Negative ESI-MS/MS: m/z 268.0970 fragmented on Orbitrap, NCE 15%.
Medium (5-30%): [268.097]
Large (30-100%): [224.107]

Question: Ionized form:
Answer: [M-H]-
Question: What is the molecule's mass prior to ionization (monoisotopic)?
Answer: 269.1052
Question: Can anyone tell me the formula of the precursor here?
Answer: C16H14NO3-
Question: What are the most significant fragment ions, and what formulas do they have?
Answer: 224.107 C15H14NO-
Question: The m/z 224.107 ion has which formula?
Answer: C15H14NO-
Question: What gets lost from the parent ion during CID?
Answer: CO2 (carbon dioxide) to 224.107
Question: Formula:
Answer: C16H15NO3
Question: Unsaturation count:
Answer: 10
Question: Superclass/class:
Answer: Benzenoids > Benzene and substituted derivatives > Anilides
Question: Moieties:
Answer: carboxylic acid; amide; benzene ring
Question: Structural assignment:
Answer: Cc1cccc(C)c1NC(=O)c1ccccc1C(=O)O
Question: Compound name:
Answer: Ftaxilide
